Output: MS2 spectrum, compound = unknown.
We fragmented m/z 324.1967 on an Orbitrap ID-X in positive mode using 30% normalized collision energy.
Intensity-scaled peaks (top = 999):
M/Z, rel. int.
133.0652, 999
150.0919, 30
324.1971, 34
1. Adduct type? [M+H]+
2. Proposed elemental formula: C21H25NO2
3. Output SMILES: Cc1cc(C)cc(C(=O)NCC2(c3ccccc3)CCOCC2)c1
